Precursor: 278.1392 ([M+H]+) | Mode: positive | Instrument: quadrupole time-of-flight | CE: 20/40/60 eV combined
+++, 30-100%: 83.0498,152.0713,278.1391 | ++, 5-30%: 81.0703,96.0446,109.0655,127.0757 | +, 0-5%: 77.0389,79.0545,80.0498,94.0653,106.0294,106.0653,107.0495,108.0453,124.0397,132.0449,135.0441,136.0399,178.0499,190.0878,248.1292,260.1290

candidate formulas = C15H19NO4 (+1.9 ppm), C8H16F5N5 (-2.4 ppm), C9H20N5O3P (+5.6 ppm), C10H19F4NO3 (+6.6 ppm), C6H18F3N7S (+8.2 ppm); 15 CHNOPSFCl formulas within 10 ppm
formula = C15H19NO4
fragments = 152.0713 C8H10NO2+, 127.0757 C7H11O2+, 83.0498 C5H7O+
smiles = N(C(=O)CCC1CCOC1)c1cccc2c1OCCO2
